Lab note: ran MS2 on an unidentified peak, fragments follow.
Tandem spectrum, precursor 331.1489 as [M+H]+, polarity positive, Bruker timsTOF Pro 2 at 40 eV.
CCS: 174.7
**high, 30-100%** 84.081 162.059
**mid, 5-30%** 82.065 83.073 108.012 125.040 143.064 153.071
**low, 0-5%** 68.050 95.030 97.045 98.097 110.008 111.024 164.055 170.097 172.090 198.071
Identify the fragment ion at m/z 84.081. C5H10N+. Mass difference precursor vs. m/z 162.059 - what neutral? C9H12FNO. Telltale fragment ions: 84.081 = tetrahydropyridinium (piperidine type). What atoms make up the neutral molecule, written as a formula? C15H23FN2O3S. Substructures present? secondary amine; sulfonamide; benzene ring; piperidine; aryl fluoride. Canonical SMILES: CC(COc1ccc(F)cc1)NC1CCN(S(C)(=O)=O)CC1.
